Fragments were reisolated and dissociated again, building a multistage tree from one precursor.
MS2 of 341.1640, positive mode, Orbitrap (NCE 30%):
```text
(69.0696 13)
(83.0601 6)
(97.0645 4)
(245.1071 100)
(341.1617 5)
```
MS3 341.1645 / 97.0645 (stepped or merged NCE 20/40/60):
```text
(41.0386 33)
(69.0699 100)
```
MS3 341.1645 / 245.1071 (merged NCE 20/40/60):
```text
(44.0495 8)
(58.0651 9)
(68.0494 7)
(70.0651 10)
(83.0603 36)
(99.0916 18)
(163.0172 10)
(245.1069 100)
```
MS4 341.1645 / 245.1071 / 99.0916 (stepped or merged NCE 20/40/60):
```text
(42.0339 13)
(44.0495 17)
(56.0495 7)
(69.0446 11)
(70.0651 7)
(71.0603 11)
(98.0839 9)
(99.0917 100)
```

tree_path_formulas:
C15H25N4O3S+, minus C9H16N4O2S gives C6H9O+
C15H25N4O3S+, minus C6H8O gives C9H17N4O2S+, minus C4H6N2O2S gives C5H11N2+
Q: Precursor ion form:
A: [M+H]+
Q: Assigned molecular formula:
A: C15H24N4O3S
Q: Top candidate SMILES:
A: Cn1cnc(S(=O)(=O)N2CCCN(C(=O)C3CCCC3)CC2)c1
